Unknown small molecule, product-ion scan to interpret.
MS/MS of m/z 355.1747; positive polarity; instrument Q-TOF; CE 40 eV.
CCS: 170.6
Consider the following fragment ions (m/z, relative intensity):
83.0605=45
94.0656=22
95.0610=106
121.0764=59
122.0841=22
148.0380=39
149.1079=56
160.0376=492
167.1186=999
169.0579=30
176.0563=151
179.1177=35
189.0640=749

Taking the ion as [M+H]+, the neutral mass is 355.1747 - 1.0073 = 354.1674 Da.
The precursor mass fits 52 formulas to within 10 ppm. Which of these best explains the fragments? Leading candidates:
C12H19FN10O2 -0.6 ppm, 99%
C14H22F4N4O2 -1.3 ppm, 99%
C17H21F3N4O +1.9 ppm, 100%
C15H18N10O +2.6 ppm, 99%
C14H22N6O5 +6.4 ppm, 100%
Product-ion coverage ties C17H21F3N4O with C14H22N6O5; formula assigned as C17H21F3N4O (+1.9 ppm, RDBE 8).
Main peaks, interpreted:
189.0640 C8H8F3N2+, loss of C9H14N2O
176.0563 C7H7F3N2+, loss of C10H15N2O
167.1186 C9H15N2O+, loss of C8H7F3N2
160.0376 C7H5F3N+, loss of C10H17N3O
121.0764 C7H9N2+, loss of C10H13F3N2O
Best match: Cn1nccc1C1OCCCC1CNCc1ccnc(C(F)(F)F)c1 [C17H21F3N4O]
Heads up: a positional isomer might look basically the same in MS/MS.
